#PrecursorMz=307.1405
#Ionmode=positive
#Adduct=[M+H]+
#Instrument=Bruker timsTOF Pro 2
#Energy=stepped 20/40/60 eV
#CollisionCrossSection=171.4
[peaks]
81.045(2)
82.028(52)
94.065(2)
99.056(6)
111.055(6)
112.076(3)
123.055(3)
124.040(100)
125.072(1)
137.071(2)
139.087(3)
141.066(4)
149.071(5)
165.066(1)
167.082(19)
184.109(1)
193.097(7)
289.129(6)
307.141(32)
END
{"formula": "C14H18N4O4", "smiles": "C1(NC(=O)c2c(C)noc2C)COCC1Oc1cnn(C)c1"}
